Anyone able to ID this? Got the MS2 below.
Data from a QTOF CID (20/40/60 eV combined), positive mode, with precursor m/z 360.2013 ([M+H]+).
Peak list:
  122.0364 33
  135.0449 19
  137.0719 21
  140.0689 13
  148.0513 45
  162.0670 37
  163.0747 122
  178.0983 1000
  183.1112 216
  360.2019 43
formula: C16H24F3N5O
smiles: CC(N1CCN(C(=O)Nc2cnc(C(C)(C)C)nc2)CC1)C(F)(F)F
